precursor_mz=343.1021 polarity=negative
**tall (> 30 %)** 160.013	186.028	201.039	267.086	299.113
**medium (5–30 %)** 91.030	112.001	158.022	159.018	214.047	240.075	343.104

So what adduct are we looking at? [M-H]-. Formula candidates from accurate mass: C14H15F3N4O3 (-0.7 ppm), C12H20N6O2S2 (+1.3 ppm), C10H21ClN4O7 (-1.5 ppm), C22H17ClN2 (+3.9 ppm); 43 CHNOPSFCl formulas within 5 ppm. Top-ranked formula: C14H15F3N4O3. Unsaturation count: 8. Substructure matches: carboxylic acid, methoxy, pyrrolidine, pyrazole, trifluoromethyl. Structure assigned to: 3-(methoxymethyl)-1-[2-(trifluoromethyl)pyrazolo[1,5-a]pyrazin-4-yl]pyrrolidine-3-carboxylic acid. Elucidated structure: COCC1(C(=O)O)CCN(c2nccn3nc(C(F)(F)F)cc23)C1. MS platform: Orbitrap ID-X, MSn scans merged into one pseudo-MS2. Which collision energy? NCE 20/30/40/60 merged.
